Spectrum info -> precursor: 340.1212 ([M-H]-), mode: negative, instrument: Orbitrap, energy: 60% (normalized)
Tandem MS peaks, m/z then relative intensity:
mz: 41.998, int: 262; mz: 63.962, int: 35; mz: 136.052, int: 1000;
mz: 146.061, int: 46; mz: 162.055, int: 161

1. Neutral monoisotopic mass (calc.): 341.1297
2. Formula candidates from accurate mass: C10H21F5N3O2P (-2.0 ppm), C18H20N3O2P (-2.5 ppm), C16H23NO5S (-3.6 ppm); 28 CHNOPSFCl formulas within 5 ppm
3. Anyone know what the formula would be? C16H23NO5S
4. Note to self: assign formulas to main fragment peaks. 63.962 O2S-, 41.998 CNO-
5. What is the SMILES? COc1ccc(S(=O)(=O)NC(=O)C2CCCOCC2)c(C)c1C
